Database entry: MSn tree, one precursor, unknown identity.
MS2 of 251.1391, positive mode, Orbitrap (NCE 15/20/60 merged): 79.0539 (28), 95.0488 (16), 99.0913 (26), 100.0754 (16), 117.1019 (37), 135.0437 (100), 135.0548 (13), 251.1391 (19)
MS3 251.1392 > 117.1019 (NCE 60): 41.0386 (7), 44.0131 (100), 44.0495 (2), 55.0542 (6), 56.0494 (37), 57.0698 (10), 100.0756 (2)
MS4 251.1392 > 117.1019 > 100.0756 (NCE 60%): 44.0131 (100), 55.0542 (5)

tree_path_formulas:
C13H19N2O3+ -(C8H6O2)-> C5H13N2O+ -(H3N)-> C5H10NO+
{"adduct": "[M+H]+", "formula": "C13H18N2O3", "smiles": "Cc1cc(C(=O)NCCCCC(N)=O)ccc1O"}
